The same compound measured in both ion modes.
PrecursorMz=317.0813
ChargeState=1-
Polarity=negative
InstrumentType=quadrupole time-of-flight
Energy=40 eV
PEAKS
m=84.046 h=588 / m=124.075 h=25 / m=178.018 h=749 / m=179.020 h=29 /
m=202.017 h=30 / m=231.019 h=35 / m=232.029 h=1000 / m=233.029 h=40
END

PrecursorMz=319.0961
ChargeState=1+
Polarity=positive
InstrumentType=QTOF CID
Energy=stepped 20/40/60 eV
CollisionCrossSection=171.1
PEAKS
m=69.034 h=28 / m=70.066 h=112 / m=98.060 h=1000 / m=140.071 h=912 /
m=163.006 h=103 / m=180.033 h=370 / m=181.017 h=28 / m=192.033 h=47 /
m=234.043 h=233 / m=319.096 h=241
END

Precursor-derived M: 318.0886 from 317.0813 as [M-H]-; 318.0888 from 319.0961 as [M+H]+.
Question: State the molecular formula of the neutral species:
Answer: C15H15ClN4O2
Question: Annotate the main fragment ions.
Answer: from the [M+H]+ precursor, 234.043 C11H9ClN3O+; 180.033 C8H7ClN3+; 140.071 C7H10NO2+; 98.060 C5H8NO+; 70.066 C4H8N+
Question: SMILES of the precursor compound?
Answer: c1c(Cl)cnc2nc(NC(=O)CCN3CCCC3=O)ccc12
